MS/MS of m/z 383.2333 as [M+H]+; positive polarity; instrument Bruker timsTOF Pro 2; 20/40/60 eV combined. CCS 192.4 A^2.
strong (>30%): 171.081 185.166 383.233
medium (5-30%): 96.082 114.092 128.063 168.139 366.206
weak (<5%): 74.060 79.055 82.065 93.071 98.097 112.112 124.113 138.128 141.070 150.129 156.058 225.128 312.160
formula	C23H30N2O3
groups	amide, methoxy, primary amine, benzene ring, piperidine
smiles	COc1ccc2cccc(CC(=O)N3CCC(C4CC(N)CCO4)CC3)c2c1
